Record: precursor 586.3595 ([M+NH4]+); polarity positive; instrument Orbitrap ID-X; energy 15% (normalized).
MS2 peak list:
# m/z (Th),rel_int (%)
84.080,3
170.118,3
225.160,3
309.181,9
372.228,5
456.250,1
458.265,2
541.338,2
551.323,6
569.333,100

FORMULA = C31H44N4O6
SMILES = CC(C)CC1NC(=O)C(Cc2ccccc2)NC(=O)C(CCCCCC(=O)C2CO2)NC(=O)C2CCCCN2C1=O
